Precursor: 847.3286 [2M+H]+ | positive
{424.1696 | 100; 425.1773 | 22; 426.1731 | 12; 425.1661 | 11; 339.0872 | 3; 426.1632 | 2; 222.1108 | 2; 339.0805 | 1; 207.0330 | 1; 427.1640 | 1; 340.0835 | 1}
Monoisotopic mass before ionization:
423.1617
Deduce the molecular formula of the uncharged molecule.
C23H25N3O3S
Rings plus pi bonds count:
13
Which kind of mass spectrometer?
Bruker timsTOF Pro 2
CE:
40 eV
CCS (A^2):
277.1
